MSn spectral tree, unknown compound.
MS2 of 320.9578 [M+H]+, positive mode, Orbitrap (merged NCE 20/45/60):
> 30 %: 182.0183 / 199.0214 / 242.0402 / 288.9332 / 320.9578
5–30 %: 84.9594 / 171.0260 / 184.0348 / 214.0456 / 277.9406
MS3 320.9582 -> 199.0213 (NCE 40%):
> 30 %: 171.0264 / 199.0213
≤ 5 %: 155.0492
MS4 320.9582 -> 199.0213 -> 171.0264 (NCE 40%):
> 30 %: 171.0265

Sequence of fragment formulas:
C14H10BrO2S+ -(C2H3BrO)-> C12H7OS+ -(CO)-> C11H7S+
Formula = C14H9BrO2S
Smiles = c1ccc2cc(OC)c3sc(Br)cc3c(=O)c2c1
Name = 2-Bromo-10-methoxy-1-thiabenzo[f]azulen-4-one
